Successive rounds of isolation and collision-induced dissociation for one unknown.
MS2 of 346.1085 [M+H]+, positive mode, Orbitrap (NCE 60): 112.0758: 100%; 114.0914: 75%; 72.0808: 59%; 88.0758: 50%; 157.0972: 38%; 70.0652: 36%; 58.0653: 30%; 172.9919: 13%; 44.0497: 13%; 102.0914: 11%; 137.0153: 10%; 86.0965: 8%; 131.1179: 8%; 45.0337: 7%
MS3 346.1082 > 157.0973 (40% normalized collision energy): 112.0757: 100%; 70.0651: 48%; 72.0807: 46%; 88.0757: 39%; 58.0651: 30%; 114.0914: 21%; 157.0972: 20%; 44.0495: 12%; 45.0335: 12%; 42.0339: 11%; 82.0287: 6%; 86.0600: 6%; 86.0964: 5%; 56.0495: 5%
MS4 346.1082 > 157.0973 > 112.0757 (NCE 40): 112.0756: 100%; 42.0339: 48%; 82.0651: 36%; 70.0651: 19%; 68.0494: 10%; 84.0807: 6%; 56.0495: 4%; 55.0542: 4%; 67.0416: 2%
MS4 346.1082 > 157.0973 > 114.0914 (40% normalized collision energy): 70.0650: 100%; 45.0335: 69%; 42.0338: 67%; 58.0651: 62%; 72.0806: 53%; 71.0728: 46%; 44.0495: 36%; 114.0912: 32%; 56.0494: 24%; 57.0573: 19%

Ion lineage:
C15H22Cl2N3O2+ -(C8H9Cl2N)-> C7H13N2O2+ -(CH3NO)-> C6H10NO+
C15H22Cl2N3O2+ -(C8H9Cl2N)-> C7H13N2O2+ -(CHNO)-> C6H12NO+
{"formula": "C15H21Cl2N3O2", "smiles": "CN1CCOC(CNC(=O)NCCc2cc(Cl)cc(Cl)c2)C1"}
